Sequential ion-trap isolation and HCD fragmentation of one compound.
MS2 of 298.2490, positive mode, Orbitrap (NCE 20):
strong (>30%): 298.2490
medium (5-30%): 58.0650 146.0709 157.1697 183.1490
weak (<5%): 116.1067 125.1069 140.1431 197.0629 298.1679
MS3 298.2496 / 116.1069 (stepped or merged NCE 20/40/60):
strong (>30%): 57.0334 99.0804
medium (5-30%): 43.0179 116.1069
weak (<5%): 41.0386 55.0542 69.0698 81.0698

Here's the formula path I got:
C16H32N3O2+, minus C10H18N2O gives C6H14NO+
{"adduct": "[M+H]+", "formula": "C16H31N3O2", "name": "1-(3-methyloxan-3-yl)-3-(2,2,6,6-tetramethylpiperidin-4-yl)urea", "smiles": "C1(C)(C)CC(NC(=O)NC2(C)CCCOC2)CC(C)(C)N1"}
